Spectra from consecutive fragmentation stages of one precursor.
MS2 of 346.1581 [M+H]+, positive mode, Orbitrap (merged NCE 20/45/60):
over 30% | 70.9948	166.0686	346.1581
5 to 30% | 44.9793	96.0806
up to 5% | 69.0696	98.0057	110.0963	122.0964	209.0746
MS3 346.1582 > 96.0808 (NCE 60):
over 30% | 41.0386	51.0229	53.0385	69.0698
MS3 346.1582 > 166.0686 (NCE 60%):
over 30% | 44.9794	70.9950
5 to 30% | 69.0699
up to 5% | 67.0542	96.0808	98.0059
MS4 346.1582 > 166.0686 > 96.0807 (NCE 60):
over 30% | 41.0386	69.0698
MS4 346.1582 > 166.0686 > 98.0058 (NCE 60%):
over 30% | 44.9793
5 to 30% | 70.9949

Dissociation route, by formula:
C18H24N3O2S+ -(C12H14N2O2S)-> C6H10N+
C18H24N3O2S+ -(C9H12N2O2)-> C9H12NS+ -(C3H2S)-> C6H10N+
C18H24N3O2S+ -(C9H12N2O2)-> C9H12NS+ -(C5H8)-> C4H4NS+
Formula: C18H23N3O2S
Deduced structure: O=C1NC(C2CC2)(C2CC2)C(=O)N1Cc1csc(C2CCCC2)n1
